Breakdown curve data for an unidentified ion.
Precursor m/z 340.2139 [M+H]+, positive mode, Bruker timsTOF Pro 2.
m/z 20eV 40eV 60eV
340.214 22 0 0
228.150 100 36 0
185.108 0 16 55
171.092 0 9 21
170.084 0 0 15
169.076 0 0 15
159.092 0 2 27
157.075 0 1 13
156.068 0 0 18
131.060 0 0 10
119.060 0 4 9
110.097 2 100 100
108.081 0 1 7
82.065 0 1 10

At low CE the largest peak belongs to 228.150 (C14H18N3+); by high CE, 110.097 (C7H12N+) is largest.
Question: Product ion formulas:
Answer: 228.150 C14H18N3+; 185.108 C12H13N2+; 171.092 C11H11N2+; 170.084 C11H10N2+; 169.076 C11H9N2+; 159.092 C10H11N2+; 157.075 C10H9N2+; 156.068 C10H8N2+
Question: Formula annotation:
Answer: C19H25N5O
Question: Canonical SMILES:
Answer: CC(C)c1noc(C(C)N2CCC(c3nc4ccccc4[nH]3)CC2)n1
Question: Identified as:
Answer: 2-(1-{1-[3-(propan-2-yl)-1,2,4-oxadiazol-5-yl]ethyl}piperidin-4-yl)-1H-1,3-benzodiazole
